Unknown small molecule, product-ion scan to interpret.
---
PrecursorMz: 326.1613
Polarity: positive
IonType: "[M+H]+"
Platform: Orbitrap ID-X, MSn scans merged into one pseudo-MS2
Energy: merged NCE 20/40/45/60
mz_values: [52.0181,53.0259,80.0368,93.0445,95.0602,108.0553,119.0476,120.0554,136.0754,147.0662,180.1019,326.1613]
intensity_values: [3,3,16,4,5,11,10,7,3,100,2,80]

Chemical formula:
C17H19N5O2
Name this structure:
3-({IMIDAZO[1,2-A]PYRAZIN-3-YL}AMINO)-N-(4-METHOXY-2-METHYLPHENYL)PROPANAMIDE
Predicted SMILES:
O=C(CCNc1cnc2cnccn12)Nc1ccc(OC)cc1C
